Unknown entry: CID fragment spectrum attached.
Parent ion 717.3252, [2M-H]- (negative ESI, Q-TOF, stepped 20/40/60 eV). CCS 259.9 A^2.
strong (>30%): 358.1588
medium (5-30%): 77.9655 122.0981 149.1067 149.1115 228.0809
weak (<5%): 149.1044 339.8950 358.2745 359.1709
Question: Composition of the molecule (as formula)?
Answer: C19H25N3O2S
Question: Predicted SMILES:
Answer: Cc1ccc2c(c1)CCC2NS(=O)(=O)c1cnn(C2CCCCC2)c1
